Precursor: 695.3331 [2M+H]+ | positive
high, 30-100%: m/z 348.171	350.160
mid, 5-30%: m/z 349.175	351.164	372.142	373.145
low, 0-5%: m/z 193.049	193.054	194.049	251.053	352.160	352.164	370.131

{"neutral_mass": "347.1634", "formula": "C21H21N3O2", "fragments": "348.171 C21H22N3O2+", "instrument": "Bruker timsTOF Pro 2", "collision_energy": "20 eV", "ccs": "252.5"}
